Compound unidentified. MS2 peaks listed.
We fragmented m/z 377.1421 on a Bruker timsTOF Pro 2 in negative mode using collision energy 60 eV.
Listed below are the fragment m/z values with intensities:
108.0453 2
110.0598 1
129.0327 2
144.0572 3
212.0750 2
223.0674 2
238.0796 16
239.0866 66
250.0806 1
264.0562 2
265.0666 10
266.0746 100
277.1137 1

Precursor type [M-H]-; M(neutral) = 377.1421 + 1.0073 = 378.1494 Da.
Mass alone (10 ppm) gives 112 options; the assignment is C21H19FN4O2, error +0.5 ppm, RDBE 14.
MS2 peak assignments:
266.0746 C15H9FN3O-, loss of C6H9NO
238.0796 C14H9FN3-, loss of C7H9NO2
144.0572 C8H6N3-, loss of C13H12FNO2
Annotation: N#CC1(C(=O)Nc2ccc3[nH]c(Cc4ccc(F)cc4)nc3c2)CCOCC1, C21H19FN4O2
